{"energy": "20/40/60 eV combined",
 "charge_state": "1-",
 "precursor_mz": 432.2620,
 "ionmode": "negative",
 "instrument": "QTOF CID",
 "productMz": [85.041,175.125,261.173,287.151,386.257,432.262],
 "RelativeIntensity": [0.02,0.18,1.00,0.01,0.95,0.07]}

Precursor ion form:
[M+HCOO]-
Give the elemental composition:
C21H33N5O2
Annotation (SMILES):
c1c(C(=O)NCCNC(=O)NC2CCCCC2)ccnc1N1CCCC(C)C1
Library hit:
N-{2-[(cyclohexylcarbamoyl)amino]ethyl}-2-(3-methylpiperidin-1-yl)pyridine-4-carboxamide
